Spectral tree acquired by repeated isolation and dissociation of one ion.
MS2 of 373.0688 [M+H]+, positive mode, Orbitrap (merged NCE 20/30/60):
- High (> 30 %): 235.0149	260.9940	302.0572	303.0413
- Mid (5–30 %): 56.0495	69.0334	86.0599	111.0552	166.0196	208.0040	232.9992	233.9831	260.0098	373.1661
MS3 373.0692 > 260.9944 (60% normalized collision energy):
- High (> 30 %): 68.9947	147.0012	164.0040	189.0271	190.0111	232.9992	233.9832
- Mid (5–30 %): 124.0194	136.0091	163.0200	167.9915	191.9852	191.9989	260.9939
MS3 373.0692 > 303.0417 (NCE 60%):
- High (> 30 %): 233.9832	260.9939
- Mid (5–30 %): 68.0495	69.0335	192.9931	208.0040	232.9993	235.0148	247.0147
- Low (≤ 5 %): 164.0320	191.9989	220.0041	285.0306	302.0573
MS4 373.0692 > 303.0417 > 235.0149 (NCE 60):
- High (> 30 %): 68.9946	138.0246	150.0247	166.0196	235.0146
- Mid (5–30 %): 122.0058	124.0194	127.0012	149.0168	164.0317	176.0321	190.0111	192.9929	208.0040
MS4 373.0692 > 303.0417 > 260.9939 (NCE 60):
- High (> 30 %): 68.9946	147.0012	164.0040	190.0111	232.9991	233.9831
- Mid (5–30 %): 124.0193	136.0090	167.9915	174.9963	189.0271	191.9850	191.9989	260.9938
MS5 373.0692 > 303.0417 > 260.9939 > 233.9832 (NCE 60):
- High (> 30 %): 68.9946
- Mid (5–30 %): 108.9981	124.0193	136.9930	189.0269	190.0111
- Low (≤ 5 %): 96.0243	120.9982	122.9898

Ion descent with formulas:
C13H12F3N6O2S+ -(C4H8N4)-> C9H4F3N2O2S+
C13H12F3N6O2S+ -(CH2N4)-> C12H10F3N2O2S+ -(C4H4O)-> C8H6F3N2OS+
C13H12F3N6O2S+ -(CH2N4)-> C12H10F3N2O2S+ -(C3H6)-> C9H4F3N2O2S+ -(CHN)-> C8H3F3NO2S+
Write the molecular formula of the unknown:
C13H11F3N6O2S
Connectivity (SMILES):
O=C(CCCn1cnnn1)Nc1nc2ccc(OC(F)(F)F)cc2s1
